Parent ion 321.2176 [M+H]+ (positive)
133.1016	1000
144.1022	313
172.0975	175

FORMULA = C18H28N2O3
PRECURSOR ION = C18H29N2O3+
FRAGMENTS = 172.0975 C8H14NO3+, 144.1022 C7H14NO2+, 133.1016 C10H13+
SMILES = COCC(=O)NC(C(=O)NC(C)c1cc(C)ccc1C)C(C)C
INSTRUMENT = Bruker timsTOF Pro 2
COLLISION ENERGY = 20 eV
CCS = 182.1
